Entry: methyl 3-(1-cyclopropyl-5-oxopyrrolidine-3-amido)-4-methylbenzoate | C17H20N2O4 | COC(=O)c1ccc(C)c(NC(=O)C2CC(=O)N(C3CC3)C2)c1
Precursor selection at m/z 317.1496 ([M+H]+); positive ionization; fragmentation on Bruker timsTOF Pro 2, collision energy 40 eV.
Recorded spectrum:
# m/z|Relative intensity|ion
70.065|100|C4H8N+
96.081|10|C6H10N+
124.076|8|C7H10NO+
134.061|6|C8H8NO+
144.081|6|C10H10N+
146.061|14|C9H8NO+
149.061|9|C9H9O2+
162.065|9|
164.071|9|C9H10NO2+
172.076|14|C11H10NO+
173.083|6|C11H11NO+
174.092|12|C11H12NO+
188.071|18|C11H10NO2+
190.062|20|C11H10O3+
192.067|9|C10H10NO3+
200.071|9|C12H10NO2+
200.106|6|C13H14NO+
216.066|34|C12H10NO3+
228.066|23|C13H10NO3+
256.098|7|C15H14NO3+
Collision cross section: 178.0
